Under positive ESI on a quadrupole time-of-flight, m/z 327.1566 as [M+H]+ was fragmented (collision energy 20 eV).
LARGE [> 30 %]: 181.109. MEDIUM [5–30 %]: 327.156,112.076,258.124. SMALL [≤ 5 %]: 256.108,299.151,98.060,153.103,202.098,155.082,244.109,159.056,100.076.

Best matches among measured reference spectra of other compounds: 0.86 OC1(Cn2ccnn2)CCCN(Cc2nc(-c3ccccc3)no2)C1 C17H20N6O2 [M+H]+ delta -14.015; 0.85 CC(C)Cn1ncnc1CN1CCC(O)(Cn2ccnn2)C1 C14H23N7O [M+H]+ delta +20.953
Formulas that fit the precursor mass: C16H18N6O2 (+0.6 ppm), C14H28FO3PS (+3.8 ppm), C14H23N4O3P (-4.5 ppm), C16H20F6 (+7.4 ppm), C9H23N6O5P (+7.9 ppm); 43 CHNOPSFCl formulas within 10 ppm
Identify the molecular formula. C16H18N6O2
What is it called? 4-[(5-phenyl-1,3,4-oxadiazol-2-yl)methyl]-2-[(1H-1,2,3-triazol-1-yl)methyl]morpholine
Inferred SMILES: c1cnnn1CC1CN(Cc2nnc(-c3ccccc3)o2)CCO1
